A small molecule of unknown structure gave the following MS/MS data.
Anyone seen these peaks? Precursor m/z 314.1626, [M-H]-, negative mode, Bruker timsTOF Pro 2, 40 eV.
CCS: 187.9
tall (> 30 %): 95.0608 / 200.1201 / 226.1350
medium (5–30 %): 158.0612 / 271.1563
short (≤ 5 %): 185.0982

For [M-H]- the neutral molecule weighs 314.1626 + 1.0073 = 315.1699.
Candidates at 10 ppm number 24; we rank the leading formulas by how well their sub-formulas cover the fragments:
C16H21N5O2 +1.1 ppm, 100%
C13H22FN5O3 -2.5 ppm, 97%
C9H26N5O5P +8.6 ppm, 67%
The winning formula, C16H21N5O2, shows a +1.1 ppm deviation and RDBE 9.
Peak-by-peak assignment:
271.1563 C15H19N4O-, loss of isocyanic acid (CHNO)
226.1350 C14H16N3-, loss of C2H4N2O2
200.1201 C12H14N3-, loss of C4H6N2O2
158.0612 C10H8NO-, loss of C6H12N4O
95.0608 C5H7N2-, loss of C11H13N3O2
Substructures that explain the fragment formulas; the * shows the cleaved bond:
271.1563 *NC(=O)C(C)Nc1cccc(Cn2nc(C)cc2C)c1
226.1350 *C(C)Nc1cccc(Cn2nc(C)cc2C)c1
200.1201 *Nc1cccc(Cn2nc(C)cc2C)c1
158.0612 *Cc1cccc(NC(C)C(*)=O)c1
Final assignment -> [2-({3-[(3,5-dimethyl-1H-pyrazol-1-yl)methyl]phenyl}amino)propanoyl]urea, C16H21N5O2, Cc1cc(C)n(Cc2cccc(NC(C)C(=O)NC(N)=O)c2)n1
